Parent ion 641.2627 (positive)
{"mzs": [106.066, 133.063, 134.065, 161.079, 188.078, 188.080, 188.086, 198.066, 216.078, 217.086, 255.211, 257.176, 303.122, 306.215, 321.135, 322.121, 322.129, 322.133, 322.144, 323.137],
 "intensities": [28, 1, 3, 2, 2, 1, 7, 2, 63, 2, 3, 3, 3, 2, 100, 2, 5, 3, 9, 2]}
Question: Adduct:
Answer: [2M+H]+
Question: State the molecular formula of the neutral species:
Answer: C18H16N4O2
Question: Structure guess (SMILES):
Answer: O=C(Nc1ccc2c[nH]nc2c1)C1CC(=O)N(c2ccccc2)C1
Question: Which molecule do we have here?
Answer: N-(2H-indazol-6-yl)-5-oxo-1-phenylpyrrolidine-3-carboxamide
Question: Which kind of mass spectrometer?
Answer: Bruker timsTOF Pro 2
Question: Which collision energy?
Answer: 40 eV
Question: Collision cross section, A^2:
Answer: 257.4
